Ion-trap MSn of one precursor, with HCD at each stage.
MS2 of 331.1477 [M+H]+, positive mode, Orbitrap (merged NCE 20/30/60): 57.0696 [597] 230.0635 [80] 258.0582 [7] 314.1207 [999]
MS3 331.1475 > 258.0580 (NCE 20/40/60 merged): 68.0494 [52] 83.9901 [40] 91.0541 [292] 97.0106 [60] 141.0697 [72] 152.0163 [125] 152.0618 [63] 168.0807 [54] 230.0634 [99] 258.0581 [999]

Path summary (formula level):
C18H23N2O2S+ -(C4H11N)-> C14H12NO2S+
Q: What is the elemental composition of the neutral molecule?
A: C18H22N2O2S
Q: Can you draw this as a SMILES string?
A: Cc1c(Cc2ccccc2)sc(NC(=O)C(C)(C)C)c1C(N)=O
Q: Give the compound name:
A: 5-benzyl-2-[(2,2-dimethylpropanoyl)amino]-4-methyl-3-thiophenecarboxamide
